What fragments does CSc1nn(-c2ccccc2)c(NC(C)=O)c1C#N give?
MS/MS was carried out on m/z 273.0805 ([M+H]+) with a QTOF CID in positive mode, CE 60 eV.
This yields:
77.039:100[C6H5+] 92.050:17 102.034:20 103.042:11 104.050:24 115.042:13 119.061:48 129.045:26 131.061:31 142.053:19 156.055:25 157.064:16
